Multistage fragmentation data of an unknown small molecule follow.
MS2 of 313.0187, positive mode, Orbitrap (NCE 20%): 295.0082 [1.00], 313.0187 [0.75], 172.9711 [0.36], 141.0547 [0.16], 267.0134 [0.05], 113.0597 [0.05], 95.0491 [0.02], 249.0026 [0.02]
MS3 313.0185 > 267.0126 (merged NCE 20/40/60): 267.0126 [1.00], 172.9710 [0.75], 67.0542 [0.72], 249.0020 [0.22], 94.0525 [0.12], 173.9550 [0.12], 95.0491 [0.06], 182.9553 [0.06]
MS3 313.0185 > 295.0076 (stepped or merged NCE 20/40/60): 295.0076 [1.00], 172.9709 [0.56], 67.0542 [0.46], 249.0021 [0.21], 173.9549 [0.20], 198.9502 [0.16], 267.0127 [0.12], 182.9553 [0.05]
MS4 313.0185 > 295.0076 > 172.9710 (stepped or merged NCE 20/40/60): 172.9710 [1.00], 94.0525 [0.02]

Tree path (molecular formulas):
C12H14BrN2O3+ -(CH2O2)-> C11H12BrN2O+
C12H14BrN2O3+ -(H2O)-> C12H12BrN2O2+ -(C7H6O2)-> C5H6BrN2+
Adduct: [M+H]+
Formula: C12H13BrN2O3
Smiles: O=C(O)C1CCC(C(=O)Nc2ccc(Br)cn2)C1
